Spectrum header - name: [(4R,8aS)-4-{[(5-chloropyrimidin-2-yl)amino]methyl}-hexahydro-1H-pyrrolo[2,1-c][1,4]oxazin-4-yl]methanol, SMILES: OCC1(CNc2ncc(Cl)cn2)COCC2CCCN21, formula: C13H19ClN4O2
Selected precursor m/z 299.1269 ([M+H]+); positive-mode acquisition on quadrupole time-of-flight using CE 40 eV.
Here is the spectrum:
mz,intensity,formula
84.081,49,C5H10N+
98.097,60,C6H12N+
112.112,38,C7H14N+
114.092,100,C6H12NO+
140.107,97,C8H14NO+
142.017,29,C5H5ClN3+
152.107,76,C9H14NO+
170.118,68,C9H16NO2+
CCS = 164.6
